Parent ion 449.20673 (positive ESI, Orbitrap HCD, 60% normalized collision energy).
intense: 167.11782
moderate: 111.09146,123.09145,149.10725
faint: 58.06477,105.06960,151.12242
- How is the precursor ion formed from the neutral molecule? [M+H]+
- Identify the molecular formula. C26H28N2O5
- In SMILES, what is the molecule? Cc1cc(C)cc(Oc2coc3cc(OCC(O)Cn4nc(C)c(C)c4C)ccc3c2=O)c1
